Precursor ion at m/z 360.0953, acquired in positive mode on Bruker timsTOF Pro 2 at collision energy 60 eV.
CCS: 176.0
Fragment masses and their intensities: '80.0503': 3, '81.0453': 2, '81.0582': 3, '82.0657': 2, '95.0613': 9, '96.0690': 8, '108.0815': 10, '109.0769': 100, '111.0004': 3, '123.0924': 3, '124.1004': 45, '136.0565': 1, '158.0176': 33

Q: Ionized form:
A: [M+H]+
Q: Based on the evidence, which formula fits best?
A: C15H19ClFN3O2S
Q: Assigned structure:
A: CCN(c1ccc(Cl)cc1F)S(=O)(=O)c1c(C)nn(CC)c1C
Q: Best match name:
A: N-(4-chloro-2-fluorophenyl)-N,1-diethyl-3,5-dimethyl-1H-pyrazole-4-sulfonamide
